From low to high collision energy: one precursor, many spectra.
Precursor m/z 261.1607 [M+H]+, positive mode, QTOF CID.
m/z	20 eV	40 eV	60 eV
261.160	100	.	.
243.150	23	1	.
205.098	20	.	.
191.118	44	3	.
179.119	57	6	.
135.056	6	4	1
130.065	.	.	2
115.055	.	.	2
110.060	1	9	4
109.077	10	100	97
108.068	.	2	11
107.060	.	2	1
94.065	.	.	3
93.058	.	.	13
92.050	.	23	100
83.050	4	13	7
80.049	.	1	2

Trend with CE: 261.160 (C15H21N2O2+) dominant early, 92.050 (C6H6N+) dominant late.
Main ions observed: 243.150 C15H19N2O+, 205.098 C11H13N2O2+, 191.118 C11H15N2O+, 179.119 C10H15N2O+, 109.077 C6H9N2+, 108.068 C6H8N2+, 93.058 C6H7N+, 92.050 C6H6N+
From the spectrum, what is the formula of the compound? C15H20N2O2
Structure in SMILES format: CC(C)C(=O)Nc1cccc(NC(=O)C2CC2C)c1
